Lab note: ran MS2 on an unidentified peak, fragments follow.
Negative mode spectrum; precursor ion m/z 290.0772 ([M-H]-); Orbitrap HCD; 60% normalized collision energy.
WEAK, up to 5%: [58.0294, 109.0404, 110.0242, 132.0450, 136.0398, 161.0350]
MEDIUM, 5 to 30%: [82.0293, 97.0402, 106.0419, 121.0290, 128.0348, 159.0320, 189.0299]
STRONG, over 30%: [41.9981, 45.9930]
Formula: C13H13N3O5
Smiles: Cc1c(C(=O)NC2CCC(=O)NC2=O)cccc1[N+](=O)[O-]
